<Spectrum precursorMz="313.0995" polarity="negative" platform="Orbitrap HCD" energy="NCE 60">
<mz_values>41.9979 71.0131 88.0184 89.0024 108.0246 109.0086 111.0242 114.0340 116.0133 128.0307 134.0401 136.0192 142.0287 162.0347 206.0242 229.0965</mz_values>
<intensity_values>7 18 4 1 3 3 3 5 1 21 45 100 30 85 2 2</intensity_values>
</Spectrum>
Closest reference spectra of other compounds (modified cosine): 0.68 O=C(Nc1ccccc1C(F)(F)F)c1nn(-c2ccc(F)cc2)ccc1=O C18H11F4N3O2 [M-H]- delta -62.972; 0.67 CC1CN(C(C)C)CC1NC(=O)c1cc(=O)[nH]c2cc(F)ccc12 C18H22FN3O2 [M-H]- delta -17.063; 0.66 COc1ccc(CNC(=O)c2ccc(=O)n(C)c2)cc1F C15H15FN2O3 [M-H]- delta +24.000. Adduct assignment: [M-H]-. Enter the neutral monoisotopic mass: 314.1078. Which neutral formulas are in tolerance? C17H15FN2O3 (+0.3 ppm), C14H19ClF4O (+2.3 ppm), C14H16F2N2O4 (-3.3 ppm), C11H16FN6O2P (+3.6 ppm); 28 CHNOPSFCl formulas within 5 ppm. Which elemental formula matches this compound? C14H16F2N2O4. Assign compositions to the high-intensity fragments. 134.0401 C8H5FN-, 128.0307 C6H4F2N-, 88.0184 C6H2N-, 71.0131 C3H3O2-, 41.9979 CNO-. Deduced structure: C(CC(=O)Nc1ccc(F)cc1F)(C(=O)O)N1CCOCC1.
